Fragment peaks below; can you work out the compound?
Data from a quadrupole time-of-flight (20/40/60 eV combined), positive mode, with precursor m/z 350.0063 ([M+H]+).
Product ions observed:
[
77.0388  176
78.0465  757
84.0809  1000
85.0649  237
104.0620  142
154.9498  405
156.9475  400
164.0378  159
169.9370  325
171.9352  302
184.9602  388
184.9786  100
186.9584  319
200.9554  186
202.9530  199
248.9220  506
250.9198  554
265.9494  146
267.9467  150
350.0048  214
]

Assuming [M+H]+, subtracting the adduct gives 350.0063 - 1.0073 = 348.9990 Da for the neutral.
The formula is C12H16BrNO4S (+2.0 ppm, RDBE 5).
My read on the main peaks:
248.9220 C7H6BrO3S+, loss of C5H11NO
184.9602 C7H6BrO+, loss of C5H11NO3S
169.9370 C6H3BrO+, loss of C6H14NO3S
164.0378 C5H10NO3S+, loss of C7H7BrO
154.9498 C6H4Br+, loss of C6H13NO4S
85.0649 C5H9O+, loss of C7H8BrNO3S
84.0809 C5H10N+, loss of C7H7BrO4S
78.0465 C6H6+, loss of C6H11BrNO4S
77.0388 C6H5+, loss of C6H12BrNO4S; phenyl
Candidate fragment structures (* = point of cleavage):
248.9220 *S(=O)(=O)c1ccc(OC)c(Br)c1
184.9602 *c1ccc(OC)c(Br)c1
169.9370 *Oc1ccc(*)cc1Br
164.0378 *S(=O)(=O)NCC1CCCO1
Match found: C12H16BrNO4S / COc1ccc(S(=O)(=O)NCC2CCCO2)cc1Br
